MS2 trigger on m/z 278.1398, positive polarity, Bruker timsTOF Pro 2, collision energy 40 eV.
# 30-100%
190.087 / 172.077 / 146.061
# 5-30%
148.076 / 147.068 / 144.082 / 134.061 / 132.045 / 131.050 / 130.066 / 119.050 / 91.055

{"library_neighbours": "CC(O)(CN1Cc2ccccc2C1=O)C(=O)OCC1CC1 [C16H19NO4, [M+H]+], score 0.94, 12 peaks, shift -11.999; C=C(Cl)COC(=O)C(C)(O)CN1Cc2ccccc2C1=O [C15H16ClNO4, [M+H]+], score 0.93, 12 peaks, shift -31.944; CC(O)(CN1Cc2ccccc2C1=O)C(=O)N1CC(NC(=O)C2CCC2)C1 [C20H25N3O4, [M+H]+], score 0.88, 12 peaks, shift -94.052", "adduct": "[M+H]+", "neutral_mass": "277.1314", "candidate_formulas": "C12H20FNO5 (-0.1 ppm), C15H19NO4 (+4.0 ppm), C13H21F2NOS (+4.8 ppm), C15H20ClN3 (-7.4 ppm), C9H20N5O3P (+7.7 ppm); 16 CHNOPSFCl formulas within 10 ppm", "formula": "C15H19NO4", "smiles": "CC(C)OC(=O)C(C)(O)CN1Cc2ccccc2C1=O"}
